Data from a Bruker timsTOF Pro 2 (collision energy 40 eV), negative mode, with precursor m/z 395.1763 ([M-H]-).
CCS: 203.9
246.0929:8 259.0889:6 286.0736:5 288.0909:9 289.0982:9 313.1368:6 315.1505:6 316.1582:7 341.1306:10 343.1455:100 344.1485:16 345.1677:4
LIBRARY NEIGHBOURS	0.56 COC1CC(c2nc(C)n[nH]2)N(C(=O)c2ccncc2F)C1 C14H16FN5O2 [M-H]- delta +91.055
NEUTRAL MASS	396.1849
CANDIDATE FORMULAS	C23H25FN2O3 (-3.4 ppm), C18H25FN4O5 (+6.8 ppm), C18H33FO4S2 (+7.9 ppm); 93 CHNOPSFCl formulas within 10 ppm
FORMULA	C23H25FN2O3
RDBE	12
SMILES	COC(C)(C(=O)Nc1ccc2c(c1)CCC(=O)N2CC1CC1)c1ccccc1F
